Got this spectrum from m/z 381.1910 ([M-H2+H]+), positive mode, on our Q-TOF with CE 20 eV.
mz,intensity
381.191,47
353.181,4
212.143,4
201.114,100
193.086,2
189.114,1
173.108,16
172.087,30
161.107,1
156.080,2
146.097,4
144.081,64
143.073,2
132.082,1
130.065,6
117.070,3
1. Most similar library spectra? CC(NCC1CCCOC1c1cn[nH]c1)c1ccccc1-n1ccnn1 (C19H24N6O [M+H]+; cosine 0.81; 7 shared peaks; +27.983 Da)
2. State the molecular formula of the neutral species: C19H25F3N4O
3. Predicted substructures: secondary amine; benzene ring; trifluoromethyl
4. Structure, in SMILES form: CC(NCC1CCCCC1OCC(F)(F)F)c1ccccc1-n1ccnn1
